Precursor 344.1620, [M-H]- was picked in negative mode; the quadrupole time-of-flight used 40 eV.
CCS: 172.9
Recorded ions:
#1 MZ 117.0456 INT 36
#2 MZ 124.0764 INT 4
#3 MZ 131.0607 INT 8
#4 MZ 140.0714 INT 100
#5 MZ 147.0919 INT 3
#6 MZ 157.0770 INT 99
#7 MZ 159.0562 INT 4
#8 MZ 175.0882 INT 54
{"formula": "C18H23N3O4", "smiles": "CC1(C)C(=O)Nc2ccccc2N1C(=O)CN1CCCC(C(=O)O)C1"}
